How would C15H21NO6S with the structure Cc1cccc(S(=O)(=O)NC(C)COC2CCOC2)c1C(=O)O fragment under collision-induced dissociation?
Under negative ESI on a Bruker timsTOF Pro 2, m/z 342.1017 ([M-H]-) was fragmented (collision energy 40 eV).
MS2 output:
Moderate [5-30%]: 87.045 [C4H7O2-]; 146.099; 167.017 [C8H7O2S-]; 228.072 [C10H14NO3S-] | Major [above 30% of base peak]: 155.017 [C7H7O2S-]; 170.028 [C7H8NO2S-]; 210.060 [C10H12NO2S-]; 298.112 [C14H20NO4S-]
